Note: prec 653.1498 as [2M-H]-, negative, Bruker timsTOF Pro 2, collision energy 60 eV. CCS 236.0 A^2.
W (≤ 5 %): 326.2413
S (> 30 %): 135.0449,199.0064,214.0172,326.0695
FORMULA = C14H17NO6S
FRAGMENTS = 326.0695 C14H16NO6S-; 214.0172 C8H8NO4S-; 199.0064 C8H7O4S-; 135.0449 C8H7O2-
GROUPS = carboxylic acid, sulfonamide, benzene ring
SMILES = c1ccc(S(=O)(=O)NC(CC2CC2)C(=O)O)c2c1OCCO2
